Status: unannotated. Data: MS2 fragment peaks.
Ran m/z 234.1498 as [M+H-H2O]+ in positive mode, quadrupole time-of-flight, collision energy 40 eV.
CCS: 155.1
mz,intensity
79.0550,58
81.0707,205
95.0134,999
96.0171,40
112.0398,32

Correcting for [M+H-H2O]+, the parent compound comes out at 234.1498 + 17.0033 = 251.1531 Da.
Tolerance 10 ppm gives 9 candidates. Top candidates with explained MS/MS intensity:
C11H22FNO4 -0.8 ppm, 95%
C14H21NO3 +3.8 ppm, 97%
C9H22ClN5O +7.2 ppm, 93%
C8H22N5O2P +7.9 ppm, 22%
In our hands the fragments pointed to C14H21NO3: +3.8 ppm, RDBE 5.
Can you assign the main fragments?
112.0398 C5H6NO2+, loss of C9H14
95.0134 C5H3O2+, loss of C9H17N
81.0707 C6H9+, loss of C8H11NO2
79.0550 C6H7+, loss of C8H13NO2
Substructures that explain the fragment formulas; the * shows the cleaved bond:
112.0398 *NC(=O)c1ccoc1
95.0134 *C(=O)c1ccoc1
81.0707 *C1CCCCC1
Verdict: C(C)(O)(CNC(=O)c1ccoc1)C1CCCCC1 (formula C14H21NO3).
